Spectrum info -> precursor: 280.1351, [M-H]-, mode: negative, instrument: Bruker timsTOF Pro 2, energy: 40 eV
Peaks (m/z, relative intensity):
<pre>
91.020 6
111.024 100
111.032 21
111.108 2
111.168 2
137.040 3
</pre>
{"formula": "C15H20FNO3", "precursor_ion": "C15H19FNO3-", "rdbe": "6", "smiles": "C1(C(C)NC(=O)C(C)Oc2cccc(F)c2)CCOC1"}
